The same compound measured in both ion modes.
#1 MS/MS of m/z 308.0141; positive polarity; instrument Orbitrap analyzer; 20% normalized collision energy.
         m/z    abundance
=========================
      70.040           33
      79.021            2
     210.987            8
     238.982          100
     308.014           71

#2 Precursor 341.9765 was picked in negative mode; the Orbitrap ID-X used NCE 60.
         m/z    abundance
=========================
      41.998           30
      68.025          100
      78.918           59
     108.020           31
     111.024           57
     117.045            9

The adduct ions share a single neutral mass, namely 307.0068 from 308.0141 as [M+H]+, 307.0071 from 341.9765 as [M+Cl]-.
FORMULA: C11H10BrN5O
FRAGMENTS: from the [M+Cl]- precursor, 117.045 C7H5N2-; 68.025 C2H2N3-; 41.998 CNO-
SMILES: O=C(Cn1cncn1)NN=Cc1cccc(Br)c1
